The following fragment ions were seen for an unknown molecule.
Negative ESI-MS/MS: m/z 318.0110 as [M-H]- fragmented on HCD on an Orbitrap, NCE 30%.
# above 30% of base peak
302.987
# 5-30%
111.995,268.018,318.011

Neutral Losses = CH3 (a methyl radical) to 302.987
Formula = C14H10ClN3O2S
Groups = amide, methoxy, benzene ring, pyridine, thiazole, aryl chloride
Smiles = COc1ccc2nc(NC(=O)c3cccnc3Cl)sc2c1
